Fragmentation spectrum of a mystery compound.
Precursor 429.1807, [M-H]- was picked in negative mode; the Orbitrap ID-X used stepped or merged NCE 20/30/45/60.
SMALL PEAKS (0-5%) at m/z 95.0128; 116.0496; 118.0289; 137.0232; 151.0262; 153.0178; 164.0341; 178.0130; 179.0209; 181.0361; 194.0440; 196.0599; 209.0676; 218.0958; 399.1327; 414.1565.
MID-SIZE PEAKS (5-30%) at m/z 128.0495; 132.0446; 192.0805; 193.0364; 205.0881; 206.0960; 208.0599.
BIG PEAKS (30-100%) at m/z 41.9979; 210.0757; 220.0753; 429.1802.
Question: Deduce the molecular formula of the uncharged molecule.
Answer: C26H26N2O4
Question: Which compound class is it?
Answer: Indoles and derivatives
Question: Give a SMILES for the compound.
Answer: COc1cc(C(=O)NCC(c2ccccc2)c2c[nH]c3ccccc23)cc(OC)c1OC
